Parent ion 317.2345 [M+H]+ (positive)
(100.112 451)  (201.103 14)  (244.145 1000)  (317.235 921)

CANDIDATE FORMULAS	C16H33N2O2P (-2.3 ppm), C18H28N4O (+2.9 ppm), C8H26F2N10O (+4.1 ppm); 10 CHNOPSFCl formulas within 10 ppm
FORMULA	C18H28N4O
FRAGMENTS	244.145 C14H18N3O+, 100.112 C6H14N+
SMILES	CCN(CC)CCN1CCC(n2c(=O)[nH]c3ccccc32)CC1
INSTRUMENT	Bruker timsTOF Pro 2
COLLISION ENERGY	20 eV
CCS	173.6
